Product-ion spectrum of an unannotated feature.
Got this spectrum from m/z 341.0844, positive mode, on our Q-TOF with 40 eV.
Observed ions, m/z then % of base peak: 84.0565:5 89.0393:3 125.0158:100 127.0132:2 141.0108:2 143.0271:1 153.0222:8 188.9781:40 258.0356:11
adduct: [M+H]+
neutral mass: 340.0761
fragments: 258.0356 C11H13ClNO2S+; 188.9781 C7H6ClO2S+; 153.0222 C5H5N4S+; 125.0158 C7H6Cl+; 84.0565 C3H6N3+
formula: C14H17ClN4O2S
smiles: O=S(=O)(c1ccc(Cl)cc1C)N1CCCC1c1nncn1C
